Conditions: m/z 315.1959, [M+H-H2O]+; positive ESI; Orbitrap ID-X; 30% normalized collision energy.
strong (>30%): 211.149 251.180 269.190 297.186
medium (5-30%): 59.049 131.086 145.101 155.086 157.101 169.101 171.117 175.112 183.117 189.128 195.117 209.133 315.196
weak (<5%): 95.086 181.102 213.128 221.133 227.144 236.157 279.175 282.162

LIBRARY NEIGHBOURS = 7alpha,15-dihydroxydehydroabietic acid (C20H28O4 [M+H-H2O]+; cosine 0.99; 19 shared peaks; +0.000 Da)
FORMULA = C20H28O4
